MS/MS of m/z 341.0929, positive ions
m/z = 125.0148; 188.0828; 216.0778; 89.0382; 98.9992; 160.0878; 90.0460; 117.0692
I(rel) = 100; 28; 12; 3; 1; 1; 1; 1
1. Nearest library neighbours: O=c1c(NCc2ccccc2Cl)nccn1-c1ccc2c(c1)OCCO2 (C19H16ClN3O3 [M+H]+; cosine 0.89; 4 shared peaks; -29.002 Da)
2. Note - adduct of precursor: [M+H]+
3. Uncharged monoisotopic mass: 340.0866
4. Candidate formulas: C15H26Cl2S2 (+1.0 ppm), C19H17O4P (-2.4 ppm), C13H13F5N2O3 (+2.9 ppm), C20H17ClO3 (-2.9 ppm), C16H13ClN6O (+5.0 ppm); 50 CHNOPSFCl formulas within 5 ppm
5. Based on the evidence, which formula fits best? C20H17ClO3
6. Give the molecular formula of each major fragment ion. 216.0778 C13H12O3+, 188.0828 C12H12O2+, 125.0148 C7H6Cl+, 89.0382 C7H5+
7. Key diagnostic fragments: 125.0148 = chlorobenzyl
8. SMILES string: O=c1oc2cc(OCc3ccccc3Cl)ccc2c2c1CCCC2
9. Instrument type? Orbitrap ID-X
10. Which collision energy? NCE 60%
